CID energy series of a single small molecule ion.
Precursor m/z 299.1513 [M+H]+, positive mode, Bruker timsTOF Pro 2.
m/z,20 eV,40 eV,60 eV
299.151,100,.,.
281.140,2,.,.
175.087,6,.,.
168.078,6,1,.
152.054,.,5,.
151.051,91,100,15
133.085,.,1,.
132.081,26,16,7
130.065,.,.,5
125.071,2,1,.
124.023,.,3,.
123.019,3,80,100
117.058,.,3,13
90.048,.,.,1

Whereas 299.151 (C16H19N4O2+) is the most intense fragment under gentle conditions, 123.019 (C5H3N2O2+) prevails under harsh ones.
{"fragments": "151.051 C7H7N2O2+; 132.081 C9H10N+; 123.019 C5H3N2O2+; 117.058 C8H7N+", "formula": "C16H18N4O2", "smiles": "O=C(NC1CCCc2cccnc21)c1cnn2c1OCCC2"}
